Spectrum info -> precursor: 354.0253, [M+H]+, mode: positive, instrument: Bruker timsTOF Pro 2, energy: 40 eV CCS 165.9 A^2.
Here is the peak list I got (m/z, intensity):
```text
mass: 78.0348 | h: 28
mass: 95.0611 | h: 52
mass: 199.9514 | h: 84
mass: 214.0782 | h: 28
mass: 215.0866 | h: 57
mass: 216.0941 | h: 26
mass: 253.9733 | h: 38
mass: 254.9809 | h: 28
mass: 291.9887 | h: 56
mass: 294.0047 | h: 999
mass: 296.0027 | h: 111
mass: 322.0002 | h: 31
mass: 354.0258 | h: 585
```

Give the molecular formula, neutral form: C14H13BrFN3O2. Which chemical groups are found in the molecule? ester; methoxy; benzene ring; aryl fluoride; aryl bromide. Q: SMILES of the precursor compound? c1(Br)cc(F)ccc1-c1nnc2n1CCC(C(=O)OC)C2.
